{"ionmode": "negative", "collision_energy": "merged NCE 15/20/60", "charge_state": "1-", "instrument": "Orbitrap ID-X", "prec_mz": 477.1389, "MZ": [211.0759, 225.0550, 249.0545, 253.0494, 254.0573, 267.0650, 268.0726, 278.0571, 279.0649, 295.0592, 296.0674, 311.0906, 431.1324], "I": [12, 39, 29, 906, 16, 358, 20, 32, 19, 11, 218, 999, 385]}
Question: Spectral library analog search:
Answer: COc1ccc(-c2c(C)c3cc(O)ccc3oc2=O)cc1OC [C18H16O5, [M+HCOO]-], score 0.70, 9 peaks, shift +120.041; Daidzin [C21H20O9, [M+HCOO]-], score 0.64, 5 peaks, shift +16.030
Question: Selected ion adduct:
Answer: [M+HCOO]-
Question: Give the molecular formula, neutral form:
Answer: C22H24O9
Question: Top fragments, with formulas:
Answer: 431.1324 C22H23O9-, 311.0906 C18H15O5-, 296.0674 C17H12O5-, 267.0650 C16H11O4-, 253.0494 C15H9O4-
